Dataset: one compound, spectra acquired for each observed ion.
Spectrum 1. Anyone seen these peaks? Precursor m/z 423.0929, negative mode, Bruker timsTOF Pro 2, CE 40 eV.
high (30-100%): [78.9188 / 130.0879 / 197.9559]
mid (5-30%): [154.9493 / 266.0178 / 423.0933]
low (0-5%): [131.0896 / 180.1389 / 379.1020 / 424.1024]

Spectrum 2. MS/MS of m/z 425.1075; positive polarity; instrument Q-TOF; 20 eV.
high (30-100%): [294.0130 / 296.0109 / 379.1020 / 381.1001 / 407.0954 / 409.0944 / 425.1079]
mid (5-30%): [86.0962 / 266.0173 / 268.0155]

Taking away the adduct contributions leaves 424.1002 from 423.0929 as [M-H]-; 424.1002 from 425.1075 as [M+H]+.
Which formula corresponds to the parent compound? C19H25BrN2O4
Which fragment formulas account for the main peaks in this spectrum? from the [M+H]+ precursor, 407.0954 C19H24BrN2O3+, 379.1020 C18H24BrN2O2+, 294.0130 C13H13BrNO2+, 266.0173 C12H13BrNO+, 86.0962 C5H12N+
What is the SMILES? CCCC(C)(NC(=O)C1CCN(C(=O)c2ccc(Br)cc2)CC1)C(=O)O
Putative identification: 2-{[1-(4-bromobenzoyl)piperidin-4-yl]formamido}-2-methylpentanoic acid
